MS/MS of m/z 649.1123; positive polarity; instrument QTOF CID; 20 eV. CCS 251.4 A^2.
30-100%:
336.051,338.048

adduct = [2M+Na]+
formula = C16H12ClN3O2
precursor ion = C32H24Cl2N6NaO4+
